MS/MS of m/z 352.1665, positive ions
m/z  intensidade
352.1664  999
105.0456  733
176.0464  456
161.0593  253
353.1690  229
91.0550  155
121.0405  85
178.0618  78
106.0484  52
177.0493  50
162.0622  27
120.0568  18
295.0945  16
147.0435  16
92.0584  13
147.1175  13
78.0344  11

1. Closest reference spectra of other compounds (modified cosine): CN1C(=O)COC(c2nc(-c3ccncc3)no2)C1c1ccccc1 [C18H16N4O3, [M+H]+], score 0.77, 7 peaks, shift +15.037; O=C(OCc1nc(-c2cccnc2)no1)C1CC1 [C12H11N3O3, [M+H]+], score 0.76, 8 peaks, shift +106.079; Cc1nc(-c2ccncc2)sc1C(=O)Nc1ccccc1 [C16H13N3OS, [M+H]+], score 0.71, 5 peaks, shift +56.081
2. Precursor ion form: [M+H]+
3. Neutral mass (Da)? 351.1583
4. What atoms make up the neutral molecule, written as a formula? C20H21N3O3
5. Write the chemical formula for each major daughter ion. 178.0618 C8H8N3O2+, 176.0464 C8H6N3O2+, 161.0593 C10H9O2+, 91.0550 C7H7+
6. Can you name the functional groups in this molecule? ester; benzene ring; pyridine
7. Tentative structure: CCC(C)C(C(=O)OCc1nc(-c2cccnc2)no1)c1ccccc1
8. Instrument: Bruker timsTOF Pro 2
9. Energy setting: 20/40/60 eV combined
10. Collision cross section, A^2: 184.2
